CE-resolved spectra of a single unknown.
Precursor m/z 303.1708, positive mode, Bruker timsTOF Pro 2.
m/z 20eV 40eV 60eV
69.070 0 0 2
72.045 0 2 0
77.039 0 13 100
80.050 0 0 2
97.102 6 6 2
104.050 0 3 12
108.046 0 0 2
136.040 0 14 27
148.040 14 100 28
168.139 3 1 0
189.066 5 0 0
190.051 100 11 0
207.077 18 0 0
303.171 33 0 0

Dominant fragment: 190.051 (C10H8NO3+) at low energy, 77.039 (C6H5+) at high energy.
- What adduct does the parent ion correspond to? [M+H]+
- What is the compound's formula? C17H22N2O3
- Structure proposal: CC1CCCCC1NC(=O)CCn1c(=O)oc2ccccc21
